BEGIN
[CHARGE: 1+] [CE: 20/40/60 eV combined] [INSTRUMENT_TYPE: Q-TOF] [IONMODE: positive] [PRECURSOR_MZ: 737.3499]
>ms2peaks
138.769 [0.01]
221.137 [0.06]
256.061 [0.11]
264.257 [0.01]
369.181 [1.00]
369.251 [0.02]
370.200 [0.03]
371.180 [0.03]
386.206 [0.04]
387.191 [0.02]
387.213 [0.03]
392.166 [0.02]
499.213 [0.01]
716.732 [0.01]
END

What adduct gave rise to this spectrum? [2M+H]+. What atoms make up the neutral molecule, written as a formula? C19H23F3N2O2. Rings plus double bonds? 8. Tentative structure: CC1CCCC(C)N1C(=O)c1cc(N2CCCC2=O)cc(C(F)(F)F)c1.
